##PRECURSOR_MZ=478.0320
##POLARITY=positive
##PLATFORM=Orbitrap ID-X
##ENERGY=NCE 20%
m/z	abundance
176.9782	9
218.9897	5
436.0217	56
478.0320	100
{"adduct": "[M+H]+", "candidate_formulas": "C15H13F6N3O4S2 (-0.9 ppm), C10H23Cl2FN5O5PS2 (+1.7 ppm), C21H13ClFNO9 (-3.3 ppm); 215 CHNOPSFCl formulas within 5 ppm", "formula": "C15H13F6N3O4S2", "fragments": "436.0217 C13H12F6N3O3S2+; 176.9782 C4H5N2O2S2+", "neutral_losses": "C2H2O (ketene) to 436.0217", "class": "Benzenoids > Benzene and substituted derivatives > Sulfanilides", "smiles": "CC(=O)Nc1nc(C)c(S(=O)(=O)Nc2ccc(C(O)(C(F)(F)F)C(F)(F)F)cc2)s1"}
